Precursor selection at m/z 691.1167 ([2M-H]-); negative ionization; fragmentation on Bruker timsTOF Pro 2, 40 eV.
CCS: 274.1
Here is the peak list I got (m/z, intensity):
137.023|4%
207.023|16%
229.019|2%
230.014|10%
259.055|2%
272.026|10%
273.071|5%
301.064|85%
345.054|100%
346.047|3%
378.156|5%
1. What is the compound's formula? C16H14N2O5S
2. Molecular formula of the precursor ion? C32H27N4O10S2-
3. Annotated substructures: carboxylic acid, amide, lactam, thioether, benzene ring, furan
4. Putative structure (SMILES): Cc1oc(CNC(=O)c2ccc3c(c2)NC(=O)CS3)cc1C(=O)O
